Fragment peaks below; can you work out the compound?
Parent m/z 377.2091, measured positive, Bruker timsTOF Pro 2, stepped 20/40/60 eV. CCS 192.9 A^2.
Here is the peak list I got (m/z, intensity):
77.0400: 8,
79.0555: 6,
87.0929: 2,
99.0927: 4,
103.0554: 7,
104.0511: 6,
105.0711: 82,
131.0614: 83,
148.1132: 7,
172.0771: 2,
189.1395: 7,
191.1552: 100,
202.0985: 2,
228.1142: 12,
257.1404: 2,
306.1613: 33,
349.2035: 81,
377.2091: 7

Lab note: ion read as [M+H]+, so M = 377.2091 - 1.0073 = 376.2018 Da.
Formula: C21H24N6O, +1.8 ppm, RDBE 13 (one of 60 candidates at 10 ppm).
So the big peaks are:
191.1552 C12H19N2+, loss of C9H6N4O
189.1395 C12H17N2+, loss of C9H8N4O
148.1132 C10H14N+, loss of C11H11N5O
105.0711 C8H9+, loss of C13H16N6O
103.0554 C8H7+, loss of C13H18N6O
79.0555 C6H7+, loss of C15H18N6O
77.0400 C6H5+, loss of C15H20N6O; phenyl
Match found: C21H24N6O / O=C(Cc1ccc(-n2cnnn2)cc1)N1CCN(CCc2ccccc2)CC1
